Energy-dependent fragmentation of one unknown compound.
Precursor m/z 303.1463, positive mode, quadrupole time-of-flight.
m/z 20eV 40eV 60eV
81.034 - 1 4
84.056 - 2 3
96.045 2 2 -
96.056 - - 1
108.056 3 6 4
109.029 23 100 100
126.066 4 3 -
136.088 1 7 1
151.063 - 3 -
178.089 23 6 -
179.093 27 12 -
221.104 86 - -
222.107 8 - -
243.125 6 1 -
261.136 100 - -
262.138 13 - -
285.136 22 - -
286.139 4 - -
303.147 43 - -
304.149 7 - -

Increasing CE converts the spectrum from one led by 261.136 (C13H17N4O2+) to one led by 109.029 (C6H5O2+).
Ion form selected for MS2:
[M+H]+
Main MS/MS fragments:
285.136 C15H17N4O2+, 261.136 C13H17N4O2+, 221.104 C10H13N4O2+, 179.093 C8H11N4O+, 109.029 C6H5O2+
Based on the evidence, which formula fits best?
C15H18N4O3
Putative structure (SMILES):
CC(=O)Nc1ccn(C2CCN(C(=O)c3occc3C)C2)n1
